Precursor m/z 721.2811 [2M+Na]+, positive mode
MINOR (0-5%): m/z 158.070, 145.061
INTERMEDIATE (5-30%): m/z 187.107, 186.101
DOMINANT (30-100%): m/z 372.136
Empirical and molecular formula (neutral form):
C17H23N3O3S
Which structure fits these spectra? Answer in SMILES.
C1CCN(S(=O)(=O)c2cc(C)ccc2OC)C(c2cc(C)n[nH]2)C1
Instrument:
Bruker timsTOF Pro 2
CE:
60 eV
Collision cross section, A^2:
265.7
